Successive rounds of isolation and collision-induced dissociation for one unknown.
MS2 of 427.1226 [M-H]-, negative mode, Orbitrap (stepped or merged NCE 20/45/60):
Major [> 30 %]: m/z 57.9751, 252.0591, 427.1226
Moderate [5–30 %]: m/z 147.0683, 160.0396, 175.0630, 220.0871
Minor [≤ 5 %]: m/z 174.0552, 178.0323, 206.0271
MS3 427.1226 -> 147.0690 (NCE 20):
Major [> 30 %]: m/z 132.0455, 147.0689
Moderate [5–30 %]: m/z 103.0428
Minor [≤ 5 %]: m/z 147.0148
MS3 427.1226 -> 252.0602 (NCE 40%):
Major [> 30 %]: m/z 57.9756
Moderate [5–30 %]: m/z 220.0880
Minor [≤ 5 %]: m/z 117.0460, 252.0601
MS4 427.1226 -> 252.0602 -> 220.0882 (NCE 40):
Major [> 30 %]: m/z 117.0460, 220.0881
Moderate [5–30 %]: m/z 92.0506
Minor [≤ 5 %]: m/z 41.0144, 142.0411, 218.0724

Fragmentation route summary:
C24H19N4O2S- -(C15H10N3OS)-> C9H9NO-
C24H19N4O2S- -(C10H9NO2)-> C14H10N3S- -(S)-> C14H10N3-
Question: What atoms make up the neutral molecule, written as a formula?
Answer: C24H20N4O2S
Question: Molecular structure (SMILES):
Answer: CC(=O)Nc1ccc(C(=O)CSc2nnc(-c3ccccc3)n2-c2ccccc2)cc1
